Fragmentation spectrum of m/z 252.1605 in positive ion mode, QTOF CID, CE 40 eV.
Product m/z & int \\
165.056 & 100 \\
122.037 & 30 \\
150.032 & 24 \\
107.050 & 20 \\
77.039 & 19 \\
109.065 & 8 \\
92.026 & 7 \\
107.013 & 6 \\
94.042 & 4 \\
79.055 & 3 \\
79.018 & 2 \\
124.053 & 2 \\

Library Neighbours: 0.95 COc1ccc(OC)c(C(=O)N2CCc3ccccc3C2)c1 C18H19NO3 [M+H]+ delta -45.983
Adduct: [M+H]+
Candidate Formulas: C14H21NO3 (+4.3 ppm), C12H23F2NS (+5.2 ppm), C12H18FN5 (-5.6 ppm), C8H22N5O2P (+8.4 ppm), C11H25NO3S (-9.1 ppm); 8 CHNOPSFCl formulas within 10 ppm
Formula: C14H21NO3
Fragments: 165.056 C9H9O3+, 122.037 C7H6O2+, 109.065 C7H9O+, 107.050 C7H7O+, 94.042 C6H6O+, 92.026 C6H4O+, 77.039 C6H5+
Smiles: COc1ccc(OC)c(C(=O)NC(C)C(C)C)c1
